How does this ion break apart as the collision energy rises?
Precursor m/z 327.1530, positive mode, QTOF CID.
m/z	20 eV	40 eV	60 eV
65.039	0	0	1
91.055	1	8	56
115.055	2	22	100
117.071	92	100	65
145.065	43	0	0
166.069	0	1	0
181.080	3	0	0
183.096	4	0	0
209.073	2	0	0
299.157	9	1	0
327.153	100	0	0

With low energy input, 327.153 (C19H23N2OS+) is the prominent product ion; with high energy input, 115.055 (C9H7+) is.
ADDUCT: [M+H]+
FRAGMENTS: 145.065 C10H9O+, 117.071 C9H9+, 115.055 C9H7+, 91.055 C7H7+
FORMULA: C19H22N2OS
SMILES: c1sc(C2CCN(C(=O)C3(c4ccccc4)CC3)CC2)nc1C
